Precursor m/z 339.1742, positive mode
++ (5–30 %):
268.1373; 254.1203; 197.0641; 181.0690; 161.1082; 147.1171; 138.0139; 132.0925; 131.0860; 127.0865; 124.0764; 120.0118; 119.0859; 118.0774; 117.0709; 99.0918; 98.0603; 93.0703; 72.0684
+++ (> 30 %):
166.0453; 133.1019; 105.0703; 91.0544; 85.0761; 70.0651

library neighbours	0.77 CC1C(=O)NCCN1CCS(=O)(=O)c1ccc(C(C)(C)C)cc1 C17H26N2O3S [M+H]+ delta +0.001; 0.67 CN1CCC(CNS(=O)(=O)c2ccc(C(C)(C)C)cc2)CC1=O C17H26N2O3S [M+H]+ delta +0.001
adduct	[M+H]+
candidate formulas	C25H22O (-0.4 ppm), C17H26N2O3S (+1.5 ppm), C22H23FO2 (-3.8 ppm), C19H24F2O3 (-7.2 ppm); 43 CHNOPSFCl formulas within 10 ppm
formula	C17H26N2O3S
fragments	166.0453 C9H10OS+, 133.1019 C10H13+, 85.0761 C4H9N2+
name	1-[2-(4-tert-butylbenzenesulfonyl)ethyl]-1,4-diazepan-5-one
smiles	CC(C)(C)c1ccc(S(=O)(=O)CCN2CCNC(=O)CC2)cc1
instrument	Bruker timsTOF Pro 2
collision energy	60 eV
ccs	189.6
